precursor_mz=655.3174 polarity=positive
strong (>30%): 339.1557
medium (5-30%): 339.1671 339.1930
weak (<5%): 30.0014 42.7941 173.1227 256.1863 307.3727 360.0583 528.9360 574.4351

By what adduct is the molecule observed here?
[2M+Na]+
Elemental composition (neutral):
C15H20N6O2
Which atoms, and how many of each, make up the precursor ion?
C30H40N12NaO4+
Which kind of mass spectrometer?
Bruker timsTOF Pro 2
CE:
20 eV
Collision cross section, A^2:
244.3
